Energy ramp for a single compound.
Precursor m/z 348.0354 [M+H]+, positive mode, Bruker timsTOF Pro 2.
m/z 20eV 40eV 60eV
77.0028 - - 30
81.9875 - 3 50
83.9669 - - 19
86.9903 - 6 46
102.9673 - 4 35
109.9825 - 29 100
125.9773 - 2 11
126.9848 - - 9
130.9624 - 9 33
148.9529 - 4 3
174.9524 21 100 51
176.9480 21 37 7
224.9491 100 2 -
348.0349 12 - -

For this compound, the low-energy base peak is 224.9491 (C6H3F2O3S2+) and the high-energy base peak is 109.9825 (C5H2OS+).
Question: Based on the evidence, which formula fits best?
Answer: C11H13F4NO3S2
Question: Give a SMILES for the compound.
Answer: CCCN(CC(F)F)C(=O)c1sccc1S(=O)(=O)C(F)F
